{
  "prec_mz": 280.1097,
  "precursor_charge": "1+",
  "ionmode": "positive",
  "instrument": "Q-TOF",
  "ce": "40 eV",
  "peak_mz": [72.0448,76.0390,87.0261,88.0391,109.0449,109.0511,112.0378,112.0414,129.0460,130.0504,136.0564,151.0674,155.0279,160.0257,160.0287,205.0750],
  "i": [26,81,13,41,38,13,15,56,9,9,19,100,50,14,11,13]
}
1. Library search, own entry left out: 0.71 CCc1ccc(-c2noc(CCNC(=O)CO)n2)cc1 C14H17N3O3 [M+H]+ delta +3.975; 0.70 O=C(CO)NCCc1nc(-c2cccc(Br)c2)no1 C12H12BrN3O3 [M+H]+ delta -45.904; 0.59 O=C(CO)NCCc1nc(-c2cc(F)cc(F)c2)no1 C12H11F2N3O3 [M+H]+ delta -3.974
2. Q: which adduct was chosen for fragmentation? [M+H]+
3. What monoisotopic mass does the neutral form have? 279.1019
4. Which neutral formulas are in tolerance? C14H18NO3P (0.0 ppm), C13H14FN3O3 (+1.8 ppm), C13H17N3O2S (-6.2 ppm); 25 CHNOPSFCl formulas within 10 ppm
5. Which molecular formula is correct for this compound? C13H14FN3O3
6. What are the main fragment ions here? 151.0674 C8H8FN2+, 109.0449 C7H6F+, 88.0391 C3H6NO2+, 76.0390 C2H6NO2+, 72.0448 C3H6NO+
7. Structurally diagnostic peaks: 109.0449 = fluorobenzyl
8. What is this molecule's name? N-{2-[3-(3-fluoro-4-methylphenyl)-1,2,4-oxadiazol-5-yl]ethyl}-2-hydroxyacetamide
9. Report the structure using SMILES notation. Cc1ccc(-c2noc(CCNC(=O)CO)n2)cc1F
